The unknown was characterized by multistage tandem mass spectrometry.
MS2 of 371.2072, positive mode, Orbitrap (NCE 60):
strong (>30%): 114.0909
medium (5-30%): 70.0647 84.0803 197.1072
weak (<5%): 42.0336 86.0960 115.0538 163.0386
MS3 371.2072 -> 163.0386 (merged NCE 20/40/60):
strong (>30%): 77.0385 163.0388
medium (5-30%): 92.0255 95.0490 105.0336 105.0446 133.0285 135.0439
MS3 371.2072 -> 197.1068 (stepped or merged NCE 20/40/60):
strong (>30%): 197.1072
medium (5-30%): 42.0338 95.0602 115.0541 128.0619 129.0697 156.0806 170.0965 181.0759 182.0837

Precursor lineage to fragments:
C20H27N4O3+ -(C7H14N2O3)-> C13H13N2+
1. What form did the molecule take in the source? [M+H]+
2. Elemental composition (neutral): C20H26N4O3
3. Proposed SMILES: Cn1cc(C2CN(C(=O)OCCN3CCOCC3)Cc3ccccc32)cn1
